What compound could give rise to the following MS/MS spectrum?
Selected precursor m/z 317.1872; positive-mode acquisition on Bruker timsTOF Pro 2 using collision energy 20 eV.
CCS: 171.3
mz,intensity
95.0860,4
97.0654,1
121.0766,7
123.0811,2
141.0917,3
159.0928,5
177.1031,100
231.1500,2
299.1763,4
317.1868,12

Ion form [M+H]+; neutral M computed as 317.1872 - 1.0073 = 316.1799.
Searched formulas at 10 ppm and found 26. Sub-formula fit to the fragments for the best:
C11H24N8OS +1.7 ppm, 89%
C18H24N2O3 +3.9 ppm, 100%
C12H25N6O2P +7.2 ppm, 96%
C13H22F2N6O -7.6 ppm, 90%
C11H21FN8O2 +8.8 ppm, 96%
Fragment-based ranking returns C18H24N2O3; error = +3.9 ppm, RDBE = 8.
The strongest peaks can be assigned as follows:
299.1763 C18H23N2O2+, loss of water (H2O)
177.1031 C10H13N2O+, loss of C8H12O2
159.0928 C10H11N2+, loss of C8H14O3
141.0917 C8H13O2+, loss of C10H12N2O
121.0766 C7H9N2+, loss of C11H16O3
95.0860 C7H11+, loss of C11H14N2O3
Substructures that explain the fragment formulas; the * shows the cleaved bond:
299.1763 *CCC(CC*)CCC(=O)N1CC(C)C(=O)Nc2ccccc21
177.1031 *N1CC(C)C(=O)Nc2ccccc21
141.0917 *C(=O)CCC1CCOCC1
The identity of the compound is CC1CN(C(=O)CCC2CCOCC2)c2ccccc2NC1=O, formula C18H24N2O3.
Stereochemical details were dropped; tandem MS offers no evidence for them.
